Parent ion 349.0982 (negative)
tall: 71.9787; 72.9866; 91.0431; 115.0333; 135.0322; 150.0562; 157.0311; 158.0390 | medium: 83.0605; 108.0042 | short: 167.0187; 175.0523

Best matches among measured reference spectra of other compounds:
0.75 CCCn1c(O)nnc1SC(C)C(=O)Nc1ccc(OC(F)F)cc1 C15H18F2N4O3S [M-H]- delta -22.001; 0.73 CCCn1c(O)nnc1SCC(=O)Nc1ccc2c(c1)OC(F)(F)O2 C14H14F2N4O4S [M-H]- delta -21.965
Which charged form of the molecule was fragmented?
[M-H]-
Formula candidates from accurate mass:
C15H18N4O4S (+1.7 ppm), C12H25ClFO6P (-1.9 ppm), C10H25Cl2N4O3P (+3.8 ppm), C11H18N4O9 (-5.4 ppm); 104 CHNOPSFCl formulas within 10 ppm
Elemental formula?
C15H18N4O4S
Assign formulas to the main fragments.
158.0390 C5H8N3OS-, 150.0562 C8H8NO2-, 91.0431 C6H5N-
Moieties:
ester; amide; methoxy; thioether; benzene ring
SMILES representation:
CCCn1c(O)nnc1SCC(=O)Nc1ccc(C(=O)OC)cc1
Which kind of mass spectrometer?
Bruker timsTOF Pro 2
Collision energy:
60 eV
CCS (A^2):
187.5
